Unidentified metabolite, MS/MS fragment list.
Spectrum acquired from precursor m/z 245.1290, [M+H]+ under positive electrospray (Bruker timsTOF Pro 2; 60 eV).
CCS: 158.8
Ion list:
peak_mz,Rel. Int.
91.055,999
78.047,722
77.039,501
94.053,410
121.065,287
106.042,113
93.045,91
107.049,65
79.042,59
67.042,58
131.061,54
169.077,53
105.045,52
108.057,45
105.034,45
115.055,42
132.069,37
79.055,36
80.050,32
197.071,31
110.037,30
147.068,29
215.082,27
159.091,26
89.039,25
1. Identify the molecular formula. C14H16N2O2
2. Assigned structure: COc1ccc(OC)c(CNc2cccnc2)c1
